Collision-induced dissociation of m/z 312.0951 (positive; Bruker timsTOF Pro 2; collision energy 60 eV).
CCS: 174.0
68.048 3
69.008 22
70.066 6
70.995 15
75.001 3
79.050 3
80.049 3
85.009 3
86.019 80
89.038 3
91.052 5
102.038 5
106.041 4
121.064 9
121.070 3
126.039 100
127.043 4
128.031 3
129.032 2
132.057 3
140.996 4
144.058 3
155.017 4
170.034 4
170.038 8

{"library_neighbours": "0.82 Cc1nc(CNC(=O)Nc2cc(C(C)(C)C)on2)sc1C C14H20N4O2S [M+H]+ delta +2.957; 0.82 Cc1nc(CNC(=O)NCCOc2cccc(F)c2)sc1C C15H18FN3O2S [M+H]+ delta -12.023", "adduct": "[M+H]+", "formula": "C12H17N5OS2", "fragments": "170.038 C6H8N3OS+; 126.039 C6H8NS+; 69.008 C2HN2O+", "smiles": "CCCc1nnc(NC(=O)NCc2nc(C)c(C)s2)s1", "name": "1-[(4,5-dimethyl-1,3-thiazol-2-yl)methyl]-3-(5-propyl-1,3,4-thiadiazol-2-yl)urea"}
